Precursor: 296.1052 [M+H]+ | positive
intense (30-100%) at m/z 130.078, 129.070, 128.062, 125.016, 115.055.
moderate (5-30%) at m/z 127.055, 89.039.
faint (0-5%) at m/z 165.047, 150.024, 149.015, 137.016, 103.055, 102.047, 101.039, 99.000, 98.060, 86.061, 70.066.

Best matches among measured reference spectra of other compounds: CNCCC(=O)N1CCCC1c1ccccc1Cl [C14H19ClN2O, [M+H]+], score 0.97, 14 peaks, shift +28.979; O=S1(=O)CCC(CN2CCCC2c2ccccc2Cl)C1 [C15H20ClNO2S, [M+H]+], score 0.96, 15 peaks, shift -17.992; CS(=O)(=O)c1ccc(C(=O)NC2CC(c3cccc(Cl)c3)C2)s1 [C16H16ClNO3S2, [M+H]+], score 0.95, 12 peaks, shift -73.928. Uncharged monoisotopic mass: 295.0975. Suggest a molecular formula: C15H18ClNO3. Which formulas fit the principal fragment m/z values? 130.078 C10H10+, 129.070 C10H9+, 128.062 C10H8+, 127.055 C10H7+, 125.016 C7H6Cl+, 115.055 C9H7+, 89.039 C7H5+, 86.061 C4H8NO+. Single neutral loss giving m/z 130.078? C5H9ClNO3. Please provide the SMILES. O=C(O)CCCC(=O)N1CCCC1c1cccc(Cl)c1. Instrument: Bruker timsTOF Pro 2. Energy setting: 60 eV. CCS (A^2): 167.1.
